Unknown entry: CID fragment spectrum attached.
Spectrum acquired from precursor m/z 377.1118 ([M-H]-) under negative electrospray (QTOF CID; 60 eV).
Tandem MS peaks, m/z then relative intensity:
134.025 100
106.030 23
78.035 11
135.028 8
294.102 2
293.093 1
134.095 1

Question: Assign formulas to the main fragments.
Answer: 134.025 C7H4NO2-, 106.030 C6H4NO-, 78.035 C5H4N-
Question: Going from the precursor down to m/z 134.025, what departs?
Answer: C12H12F3NO
Question: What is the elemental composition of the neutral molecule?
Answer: C19H17F3N2O3
Question: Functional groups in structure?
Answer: amide, lactam, benzene ring, trifluoromethyl
Question: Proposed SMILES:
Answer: O=C(Nc1ccc(OCC(F)(F)F)cc1)c1cccc(N2CCCC2=O)c1
